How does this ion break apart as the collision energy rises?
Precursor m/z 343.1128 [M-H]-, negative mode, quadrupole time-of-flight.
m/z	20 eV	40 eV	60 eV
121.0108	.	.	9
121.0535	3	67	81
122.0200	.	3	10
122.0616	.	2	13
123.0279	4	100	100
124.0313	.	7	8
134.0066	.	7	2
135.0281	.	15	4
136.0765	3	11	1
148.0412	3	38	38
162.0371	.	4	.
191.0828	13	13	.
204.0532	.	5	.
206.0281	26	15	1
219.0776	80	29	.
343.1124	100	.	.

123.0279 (C7H7S-) becomes the base peak at high energy, while 343.1124 (C18H19N2O3S-) holds that role at low energy.
{"fragments": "219.0776 C11H11N2O3-; 206.0281 C10H8NO2S-; 191.0828 C10H11N2O2-; 148.0412 C8H6NO2-; 136.0765 C8H10NO-; 135.0281 C8H7S-; 123.0279 C7H7S-; 122.0616 C7H8NO-", "formula": "C18H20N2O3S", "name": "2-({4H,5H,6H-cyclopenta[b]thiophen-2-yl}formamido)-N-(2-methoxy-5-methylphenyl)acetamide", "smiles": "COc1ccc(C)cc1NC(=O)CNC(=O)c1cc2c(s1)CCC2"}
